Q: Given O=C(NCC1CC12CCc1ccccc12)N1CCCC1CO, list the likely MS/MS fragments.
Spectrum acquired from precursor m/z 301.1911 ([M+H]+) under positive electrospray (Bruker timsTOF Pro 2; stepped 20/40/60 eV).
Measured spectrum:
**MAJOR (30-100%)** 84.081, 102.091, 128.069, 129.070, 157.102, 301.192
**MODERATE (5-30%)** 67.054, 85.065, 115.054, 142.078, 174.128
**MINOR (0-5%)** 91.054
Collision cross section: 165.8
